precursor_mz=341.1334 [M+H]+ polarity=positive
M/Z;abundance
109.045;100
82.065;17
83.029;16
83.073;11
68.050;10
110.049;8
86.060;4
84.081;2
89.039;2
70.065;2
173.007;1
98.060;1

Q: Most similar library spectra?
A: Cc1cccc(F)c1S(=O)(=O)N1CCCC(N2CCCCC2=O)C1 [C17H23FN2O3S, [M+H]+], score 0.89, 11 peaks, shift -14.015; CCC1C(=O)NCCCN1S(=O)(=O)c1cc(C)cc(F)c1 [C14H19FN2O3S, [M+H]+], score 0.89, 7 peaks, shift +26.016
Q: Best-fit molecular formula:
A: C16H21FN2O3S
Q: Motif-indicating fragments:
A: 109.045 = fluorobenzyl, 84.081 = tetrahydropyridinium (piperidine type)
Q: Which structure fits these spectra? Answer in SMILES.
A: Cc1c(F)cccc1S(=O)(=O)N1CCCC(N2CCCC2=O)C1
Q: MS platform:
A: Bruker timsTOF Pro 2
Q: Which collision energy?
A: 60 eV
Q: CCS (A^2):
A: 170.4
